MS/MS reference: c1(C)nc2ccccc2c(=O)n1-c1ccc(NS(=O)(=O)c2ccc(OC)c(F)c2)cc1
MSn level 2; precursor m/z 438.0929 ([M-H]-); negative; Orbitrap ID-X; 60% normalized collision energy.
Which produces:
# S [over 30%]
199.0430, 159.0557 [C9H7N2O-]
# M [5 to 30%]
359.1068, 358.0988
# W [up to 5%]
126.0116, 319.0879, 250.0977 [C15H12N3O-], 172.0326
